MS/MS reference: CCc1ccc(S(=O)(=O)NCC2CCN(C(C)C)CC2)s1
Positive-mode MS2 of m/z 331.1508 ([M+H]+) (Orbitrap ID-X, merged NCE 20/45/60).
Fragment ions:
331.1507; 100 / 98.0961; 58 / 140.1431; 33 / 96.0804; 7 / 174.9882; 5 / 69.0696; 4 /
99.0259; 4 / 177.0691; 3 / 44.0493; 3 / 56.0493; 3 / 141.1383; 3 / 124.1117; 2 /
127.0209; 2
